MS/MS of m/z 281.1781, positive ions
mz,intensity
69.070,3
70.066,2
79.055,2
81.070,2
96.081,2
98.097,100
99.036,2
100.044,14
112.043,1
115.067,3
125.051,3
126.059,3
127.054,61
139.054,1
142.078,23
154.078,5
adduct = [M+H]+
neutral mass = 280.1699
candidate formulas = C13H28O4S (0.0 ppm), C14H21FN4O (+3.2 ppm), C15H30Cl2 (-5.8 ppm); 14 CHNOPSFCl formulas within 10 ppm
formula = C14H21FN4O
precursor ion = C14H22FN4O+
smiles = CCc1ncnc(NCC2CCN(C(C)=O)CC2)c1F
name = 1-(4-{[(6-ethyl-5-fluoropyrimidin-4-yl)amino]methyl}piperidin-1-yl)ethan-1-one
instrument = Bruker timsTOF Pro 2
collision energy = 60 eV
ccs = 168.7
